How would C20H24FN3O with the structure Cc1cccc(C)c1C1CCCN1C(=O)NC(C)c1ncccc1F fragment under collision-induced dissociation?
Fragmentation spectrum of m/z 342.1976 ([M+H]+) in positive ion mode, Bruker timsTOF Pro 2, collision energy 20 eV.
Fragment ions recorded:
abundant: [176.1440, 167.0625 [C8H8FN2O+], 141.0829 [C7H10FN2+], 342.1984 [C20H25FN3O+]]
less abundant: [124.0568 [C7H7FN+], 159.1178, 133.0657, 202.1236 [C13H16NO+], 185.0970 [C13H13O+]]
